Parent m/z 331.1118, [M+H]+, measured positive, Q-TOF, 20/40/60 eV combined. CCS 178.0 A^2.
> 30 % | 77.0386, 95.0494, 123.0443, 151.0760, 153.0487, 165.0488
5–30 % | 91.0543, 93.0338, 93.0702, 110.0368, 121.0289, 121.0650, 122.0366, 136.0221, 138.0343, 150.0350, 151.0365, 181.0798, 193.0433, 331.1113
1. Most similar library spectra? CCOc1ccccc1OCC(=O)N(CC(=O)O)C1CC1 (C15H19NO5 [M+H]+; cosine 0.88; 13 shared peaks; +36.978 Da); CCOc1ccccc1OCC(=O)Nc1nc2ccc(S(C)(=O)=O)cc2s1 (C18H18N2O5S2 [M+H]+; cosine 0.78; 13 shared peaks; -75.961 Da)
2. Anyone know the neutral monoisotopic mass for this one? 330.1038
3. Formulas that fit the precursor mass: C7H14ClF3N10 (+0.5 ppm), C17H18N2O3S (+2.2 ppm), C16H23ClO3S (-3.4 ppm), C9H22N4O5S2 (+4.1 ppm), C13H18N2O8 (-5.4 ppm); 74 CHNOPSFCl formulas within 10 ppm
4. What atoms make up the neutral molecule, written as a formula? C17H18N2O3S
5. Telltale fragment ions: 77.0386 = phenyl
6. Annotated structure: O(CC)c1ccccc1OCC(=O)Nc1sc(C)c(C)c1C#N
7. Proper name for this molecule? N-(3-cyano-4,5-dimethylthiophen-2-yl)-2-(2-ethoxyphenoxy)acetamide
